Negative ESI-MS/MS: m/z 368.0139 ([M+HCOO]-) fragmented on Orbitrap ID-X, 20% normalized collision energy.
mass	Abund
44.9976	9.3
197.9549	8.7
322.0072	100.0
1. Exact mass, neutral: 323.0157
2. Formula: C14H14BrNO3
3. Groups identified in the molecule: amide; alcohol; benzene ring; furan; aryl bromide
4. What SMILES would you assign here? OC(CCNC(=O)c1cccc(Br)c1)c1ccoc1
